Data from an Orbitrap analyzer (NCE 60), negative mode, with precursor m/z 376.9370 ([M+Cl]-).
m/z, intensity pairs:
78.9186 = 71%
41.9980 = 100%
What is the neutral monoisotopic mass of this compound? 341.9674
Formula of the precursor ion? C12H11BrClN2O3S-
What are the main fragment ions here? 78.9186 Br-; 41.9980 CNO-
What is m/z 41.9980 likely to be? CNO-
Name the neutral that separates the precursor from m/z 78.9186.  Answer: C12H11ClN2O3S
Which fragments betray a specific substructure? 78.9186 = bromide; 41.9980 = cyanate
Provide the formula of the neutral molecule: C12H11BrN2O3S
Count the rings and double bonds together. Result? 8
Functional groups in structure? amide; furan; thiophene; aryl bromide
What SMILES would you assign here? O=C(NCCNC(=O)c1cccs1)c1ccc(Br)o1
